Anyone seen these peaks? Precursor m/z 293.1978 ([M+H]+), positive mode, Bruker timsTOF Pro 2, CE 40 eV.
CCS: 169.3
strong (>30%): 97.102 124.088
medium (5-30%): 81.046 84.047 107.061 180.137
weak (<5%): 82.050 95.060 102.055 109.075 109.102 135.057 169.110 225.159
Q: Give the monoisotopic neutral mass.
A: 292.1899
Q: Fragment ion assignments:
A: 124.088 C6H10N3+; 97.102 C7H13+; 81.046 C4H5N2+
Q: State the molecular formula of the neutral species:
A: C15H24N4O2
Q: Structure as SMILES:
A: C1CCCCCC1C(=O)NC(C)(Cn1cccn1)C(N)=O
